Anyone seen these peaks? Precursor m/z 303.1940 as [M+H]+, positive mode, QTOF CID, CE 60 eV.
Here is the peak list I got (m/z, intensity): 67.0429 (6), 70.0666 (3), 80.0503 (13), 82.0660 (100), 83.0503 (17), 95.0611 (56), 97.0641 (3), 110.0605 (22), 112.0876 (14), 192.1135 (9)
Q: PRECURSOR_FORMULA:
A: C15H23N6O+
Q: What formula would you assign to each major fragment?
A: 112.0876 C5H10N3+; 95.0611 C5H7N2+; 82.0660 C5H8N+
Q: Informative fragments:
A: 70.0666 = pyrrolinium (proline/pyrrolidine immonium)
Q: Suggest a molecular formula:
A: C15H22N6O
Q: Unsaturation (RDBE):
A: 8
Q: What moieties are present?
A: tertiary amine, pyrrolidine
Q: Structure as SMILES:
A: CCc1nnc(CN2CCC(c3nc(C4CC4)no3)C2)n1C
